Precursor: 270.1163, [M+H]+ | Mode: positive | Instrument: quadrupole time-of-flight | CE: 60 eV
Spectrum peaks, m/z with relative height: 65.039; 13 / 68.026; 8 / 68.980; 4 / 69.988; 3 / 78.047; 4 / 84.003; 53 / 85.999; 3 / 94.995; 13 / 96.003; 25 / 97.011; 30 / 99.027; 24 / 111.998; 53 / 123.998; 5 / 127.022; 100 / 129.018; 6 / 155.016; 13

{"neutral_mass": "269.1086", "formula": "C13H19NO3S", "smiles": "COC(=O)c1ccc(CNC2CCCCC2O)s1"}
